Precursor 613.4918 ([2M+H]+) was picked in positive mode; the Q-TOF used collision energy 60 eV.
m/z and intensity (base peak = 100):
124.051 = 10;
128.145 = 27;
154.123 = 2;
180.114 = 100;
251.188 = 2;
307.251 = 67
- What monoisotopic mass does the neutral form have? 306.2420
- Formula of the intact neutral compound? C17H30N4O
- Unsaturation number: 5
- Best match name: 4,4-dimethyl-N-[5-methyl-1-(2-methylpropyl)-1H-pyrazol-4-yl]azepane-1-carboxamide
- Structure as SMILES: Cc1c(NC(=O)N2CCCC(C)(C)CC2)cnn1CC(C)C
